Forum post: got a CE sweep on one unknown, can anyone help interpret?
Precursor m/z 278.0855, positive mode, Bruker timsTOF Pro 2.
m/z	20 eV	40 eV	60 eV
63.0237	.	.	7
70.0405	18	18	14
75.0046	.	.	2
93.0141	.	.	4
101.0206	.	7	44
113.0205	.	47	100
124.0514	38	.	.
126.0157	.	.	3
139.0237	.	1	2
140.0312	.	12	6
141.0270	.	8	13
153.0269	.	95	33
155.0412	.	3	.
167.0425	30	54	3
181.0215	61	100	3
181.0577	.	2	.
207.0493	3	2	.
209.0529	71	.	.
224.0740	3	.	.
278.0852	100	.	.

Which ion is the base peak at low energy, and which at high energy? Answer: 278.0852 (C12H10F2N5O+) and 113.0205 (C6H3F2+), respectively.
1. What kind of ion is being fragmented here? [M+H]+
2. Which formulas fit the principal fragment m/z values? 209.0529 C10H7F2N2O+, 181.0215 C8H3F2N2O+, 167.0425 C8H5F2N2+, 153.0269 C7H3F2N2+, 113.0205 C6H3F2+, 70.0405 C2H4N3+
3. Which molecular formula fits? C12H9F2N5O
4. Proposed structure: Fc1ccc(-c2noc(CCn3cncn3)n2)cc1F
